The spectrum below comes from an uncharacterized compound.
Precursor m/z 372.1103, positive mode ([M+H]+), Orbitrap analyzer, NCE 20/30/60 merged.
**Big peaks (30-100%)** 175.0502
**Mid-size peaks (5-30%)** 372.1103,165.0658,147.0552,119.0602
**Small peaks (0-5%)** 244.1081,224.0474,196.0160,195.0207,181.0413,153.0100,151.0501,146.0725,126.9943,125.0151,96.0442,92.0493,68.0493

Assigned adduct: [M+H]+. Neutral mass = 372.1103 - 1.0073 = 371.1030 Da.
Mass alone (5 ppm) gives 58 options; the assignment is C19H18ClN3O3, error -1.7 ppm, RDBE 12.
Taking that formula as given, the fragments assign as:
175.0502 C9H7N2O2+, loss of C10H12ClNO
147.0552 C8H7N2O+, loss of C11H12ClNO2
125.0151 C7H6Cl+, loss of C12H13N3O3; chlorobenzyl
119.0602 C7H7N2+, loss of C12H12ClNO3
96.0442 C5H6NO+, loss of C14H13ClN2O2
Taken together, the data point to Cn1c(=O)[nH]c2cc(C(=O)N3CCC(Oc4ccccc4Cl)C3)ccc21 (C19H18ClN3O3).
